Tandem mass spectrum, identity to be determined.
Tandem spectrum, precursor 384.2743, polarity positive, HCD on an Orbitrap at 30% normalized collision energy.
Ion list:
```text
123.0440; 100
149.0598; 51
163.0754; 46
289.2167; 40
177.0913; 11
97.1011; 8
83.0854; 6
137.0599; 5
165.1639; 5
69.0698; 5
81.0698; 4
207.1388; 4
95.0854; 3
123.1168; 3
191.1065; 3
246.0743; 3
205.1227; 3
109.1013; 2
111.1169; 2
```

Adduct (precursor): [M+NH4]+. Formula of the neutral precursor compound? C21H34O5. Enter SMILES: C(C)(=O)OC(CCCCCCCCCC(C)O)Cc1cc(O)cc(O)c1.
